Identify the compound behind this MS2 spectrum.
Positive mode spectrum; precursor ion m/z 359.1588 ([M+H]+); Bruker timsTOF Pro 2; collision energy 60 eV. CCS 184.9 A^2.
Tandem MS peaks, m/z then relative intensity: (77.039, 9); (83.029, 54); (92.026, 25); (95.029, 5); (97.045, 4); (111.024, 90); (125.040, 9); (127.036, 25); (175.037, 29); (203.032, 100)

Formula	C17H21F3N2O3
Smiles	NC(=O)CCC1CCN(C(=O)c2ccc(OCC(F)(F)F)cc2)CC1
